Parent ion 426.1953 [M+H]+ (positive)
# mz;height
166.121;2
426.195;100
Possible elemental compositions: C22H27N5O2S (-1.2 ppm), C13H29FN9O2PS (-1.5 ppm), C22H33ClNO3P (-1.5 ppm), C12H28N9O6P (-4.7 ppm); 61 CHNOPSFCl formulas within 5 ppm
Top-ranked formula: C22H27N5O2S
Formula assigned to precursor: C22H28N5O2S+
Enter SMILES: CCN(CC)c1ccc(N2CCN(S(=O)(=O)c3ccc4ccccc4c3)CC2)nn1
Instrument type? Orbitrap ID-X
Which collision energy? 20% (normalized)
